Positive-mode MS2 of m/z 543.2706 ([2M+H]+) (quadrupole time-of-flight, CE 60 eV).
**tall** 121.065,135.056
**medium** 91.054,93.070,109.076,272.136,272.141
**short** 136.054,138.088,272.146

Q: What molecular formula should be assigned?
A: C15H17N3O2
Q: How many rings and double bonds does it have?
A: 9
Q: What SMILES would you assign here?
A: n1cccc(CNC(=O)NCc2ccccc2OC)c1
